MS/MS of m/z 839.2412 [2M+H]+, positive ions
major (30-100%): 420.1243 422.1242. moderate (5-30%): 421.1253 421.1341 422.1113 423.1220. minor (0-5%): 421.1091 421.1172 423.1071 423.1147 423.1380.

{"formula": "C22H18ClN5O2", "instrument": "Bruker timsTOF Pro 2", "collision_energy": "20 eV", "ccs": "286.9"}
